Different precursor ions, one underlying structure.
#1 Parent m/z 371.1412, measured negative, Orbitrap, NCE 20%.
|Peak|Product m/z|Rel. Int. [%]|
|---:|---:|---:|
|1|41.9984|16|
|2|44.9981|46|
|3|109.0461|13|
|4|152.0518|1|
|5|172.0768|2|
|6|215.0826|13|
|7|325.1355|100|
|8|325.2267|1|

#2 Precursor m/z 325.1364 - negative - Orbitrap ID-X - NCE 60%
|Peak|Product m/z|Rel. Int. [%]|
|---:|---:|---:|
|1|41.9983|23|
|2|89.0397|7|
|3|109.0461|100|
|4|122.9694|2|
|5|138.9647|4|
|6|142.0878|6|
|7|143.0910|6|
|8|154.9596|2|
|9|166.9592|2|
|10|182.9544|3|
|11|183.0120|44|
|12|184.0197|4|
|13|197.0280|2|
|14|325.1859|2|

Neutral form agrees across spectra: 326.1430 from 371.1412 as [M+HCOO]-; 326.1437 from 325.1364 as [M-H]-.
Which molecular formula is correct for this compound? C19H19FN2O2
Assign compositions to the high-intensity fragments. from the [M-H]- precursor, 109.0461 C7H6F-; 89.0397 C7H5-; 41.9983 CNO-
SMILES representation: O=C(Cc1cccc(F)c1)NC1CCC(=O)NC1c1ccccc1
